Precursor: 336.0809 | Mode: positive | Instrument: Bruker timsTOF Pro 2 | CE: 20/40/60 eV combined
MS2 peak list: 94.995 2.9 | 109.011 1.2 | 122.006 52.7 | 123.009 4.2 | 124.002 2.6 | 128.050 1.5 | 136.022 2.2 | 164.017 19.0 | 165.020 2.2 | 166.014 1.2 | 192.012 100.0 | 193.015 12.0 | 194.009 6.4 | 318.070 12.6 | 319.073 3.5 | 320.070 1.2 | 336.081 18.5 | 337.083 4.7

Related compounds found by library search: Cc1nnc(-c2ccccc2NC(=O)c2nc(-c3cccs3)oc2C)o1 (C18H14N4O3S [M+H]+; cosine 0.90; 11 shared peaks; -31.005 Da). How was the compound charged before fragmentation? [M+H]+. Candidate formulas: C18H13N3O2S (+2.3 ppm), C9H16F3N3O5S (-7.9 ppm), C11H18N3O5PS (+9.4 ppm); 90 CHNOPSFCl formulas within 10 ppm. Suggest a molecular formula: C18H13N3O2S. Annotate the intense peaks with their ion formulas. 192.012 C9H6NO2S+, 164.017 C8H6NOS+, 122.006 C6H4NS+. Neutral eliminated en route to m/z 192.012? C9H8N2. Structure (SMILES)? O=C1CSc2ccc(C(=O)Nc3cccc4cccnc34)cc2N1.
